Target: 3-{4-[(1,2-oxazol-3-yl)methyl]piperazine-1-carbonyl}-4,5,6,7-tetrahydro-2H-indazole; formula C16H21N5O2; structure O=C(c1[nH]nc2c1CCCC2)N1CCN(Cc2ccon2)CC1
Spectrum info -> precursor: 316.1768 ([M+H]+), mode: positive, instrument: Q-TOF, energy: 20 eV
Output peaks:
> 30 %: [168.1140 [C8H14N3O+], 316.1773 [C16H22N5O2+]]
5–30 %: [149.0715 [C8H9N2O+], 192.1137 [C10H14N3O+], 247.1554 [C13H19N4O+], 273.1351 [C14H17N4O2+]]
Collision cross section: 179.9
